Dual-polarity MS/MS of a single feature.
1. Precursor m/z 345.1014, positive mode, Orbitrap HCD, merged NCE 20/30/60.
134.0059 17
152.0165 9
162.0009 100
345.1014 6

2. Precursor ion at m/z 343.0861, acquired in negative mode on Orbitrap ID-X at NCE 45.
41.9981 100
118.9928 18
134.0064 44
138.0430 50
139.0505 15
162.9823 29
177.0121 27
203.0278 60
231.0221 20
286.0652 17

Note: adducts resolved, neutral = 344.0941 from 345.1014 as [M+H]+; 344.0934 from 343.0861 as [M-H]-.
{"formula": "C16H16N4O3S", "fragments": "from the [M-H]- precursor, 203.0278 C10H7N2OS-, 177.0121 C8H5N2OS-, 138.0430 C6H6N2O2-, 134.0064 C7H4NS-, 41.9981 CNO-", "smiles": "CN1C(=O)NC2(CCN(C(=O)c3ccc4ncsc4c3)CC2)C1=O"}
